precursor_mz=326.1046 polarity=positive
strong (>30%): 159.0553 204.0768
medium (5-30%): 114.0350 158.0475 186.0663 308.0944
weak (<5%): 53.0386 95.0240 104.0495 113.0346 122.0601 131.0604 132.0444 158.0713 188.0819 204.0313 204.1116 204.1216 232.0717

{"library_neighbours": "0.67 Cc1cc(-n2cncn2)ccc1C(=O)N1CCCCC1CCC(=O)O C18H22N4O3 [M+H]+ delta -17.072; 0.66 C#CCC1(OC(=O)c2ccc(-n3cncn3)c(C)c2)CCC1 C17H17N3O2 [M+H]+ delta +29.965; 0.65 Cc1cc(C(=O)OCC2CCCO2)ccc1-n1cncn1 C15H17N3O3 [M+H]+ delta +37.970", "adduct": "[M+H]+", "neutral_mass": "325.0975", "formula": "C16H12FN5O2", "precursor_ion": "C16H13FN5O2+", "fragments": "308.0944 C16H11FN5O+; 186.0663 C10H8N3O+", "neutral_losses": "H2O (water) to 308.0944", "rdbe": "13", "groups": "amide, pyridine, pyrimidine, aryl fluoride", "name": "Auglurant", "smiles": "Cc1cc(Oc2cncnc2)cc(C(=O)Nc2ccc(F)cn2)n1", "instrument": "Orbitrap ID-X", "collision_energy": "NCE 45%"}
